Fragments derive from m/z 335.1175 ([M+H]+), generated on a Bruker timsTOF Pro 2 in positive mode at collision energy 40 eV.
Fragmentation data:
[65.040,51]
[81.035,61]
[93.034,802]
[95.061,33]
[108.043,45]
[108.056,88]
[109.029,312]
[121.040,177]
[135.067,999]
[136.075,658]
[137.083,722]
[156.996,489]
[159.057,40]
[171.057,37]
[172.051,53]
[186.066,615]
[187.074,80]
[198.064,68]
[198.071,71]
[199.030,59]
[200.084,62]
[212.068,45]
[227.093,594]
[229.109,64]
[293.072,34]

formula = C15H18N4O3S
smiles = C(#N)c1c(NS(=O)(=O)c2ccc(OC(C)C)cc2)nn(C)c1C
name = N-(4-cyano-1,5-dimethyl-1H-pyrazol-3-yl)-4-(propan-2-yloxy)benzene-1-sulfonamide
